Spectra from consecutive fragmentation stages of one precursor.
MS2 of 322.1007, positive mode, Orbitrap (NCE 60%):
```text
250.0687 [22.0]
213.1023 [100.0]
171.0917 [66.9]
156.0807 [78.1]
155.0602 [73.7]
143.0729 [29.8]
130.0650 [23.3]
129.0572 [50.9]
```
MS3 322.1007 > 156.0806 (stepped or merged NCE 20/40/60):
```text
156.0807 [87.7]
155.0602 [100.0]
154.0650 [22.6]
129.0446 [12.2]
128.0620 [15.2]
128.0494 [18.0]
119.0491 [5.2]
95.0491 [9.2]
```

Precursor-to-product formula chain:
C18H16N3OS+ -(C7H6N2OS)-> C11H10N+
Question: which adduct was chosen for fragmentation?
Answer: [M+H]+
Question: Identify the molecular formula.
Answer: C18H15N3OS
Question: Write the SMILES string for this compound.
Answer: s1cccc1C1=NN(C(C)=O)C(c2ccc3ncccc3c2)C1
